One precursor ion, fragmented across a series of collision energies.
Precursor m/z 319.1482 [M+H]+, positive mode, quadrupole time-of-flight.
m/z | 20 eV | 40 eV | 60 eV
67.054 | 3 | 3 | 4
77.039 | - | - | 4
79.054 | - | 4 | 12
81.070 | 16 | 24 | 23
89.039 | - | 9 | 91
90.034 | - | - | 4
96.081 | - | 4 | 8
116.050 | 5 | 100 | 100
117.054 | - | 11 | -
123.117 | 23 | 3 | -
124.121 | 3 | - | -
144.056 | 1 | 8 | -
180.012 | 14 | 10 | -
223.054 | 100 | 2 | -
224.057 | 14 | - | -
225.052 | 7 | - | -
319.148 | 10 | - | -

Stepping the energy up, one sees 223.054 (C10H11N2O2S+) lose its lead to 116.050 (C8H6N+).
{"fragments": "223.054 C10H11N2O2S+, 180.012 C8H6NO2S+, 123.117 C9H15+, 116.050 C8H6N+, 89.039 C7H5+, 81.070 C6H9+, 79.054 C6H7+", "formula": "C17H22N2O2S", "smiles": "O=S(=O)(c1cc(C#N)ccc1C)N1C(C)CC2CCCCC21"}
